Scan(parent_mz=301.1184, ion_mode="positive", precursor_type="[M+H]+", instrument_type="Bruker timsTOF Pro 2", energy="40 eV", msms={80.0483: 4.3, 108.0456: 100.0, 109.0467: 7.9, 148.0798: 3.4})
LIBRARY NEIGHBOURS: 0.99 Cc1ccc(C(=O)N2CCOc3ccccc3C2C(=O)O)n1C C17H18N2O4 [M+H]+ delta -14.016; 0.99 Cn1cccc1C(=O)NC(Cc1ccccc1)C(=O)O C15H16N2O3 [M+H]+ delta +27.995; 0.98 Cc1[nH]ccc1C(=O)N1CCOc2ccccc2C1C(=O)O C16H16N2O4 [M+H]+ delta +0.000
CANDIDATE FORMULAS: C16H16N2O4 (+0.4 ppm), C14H18F2N2OS (+1.1 ppm), C19H15F3 (-4.9 ppm), C16H19ClF2O (+6.2 ppm); 43 CHNOPSFCl formulas within 10 ppm
FORMULA: C16H16N2O4
RDBE: 10
SMILES: Cn1ccc(C(=O)N2CCOc3ccccc3C2C(=O)O)c1
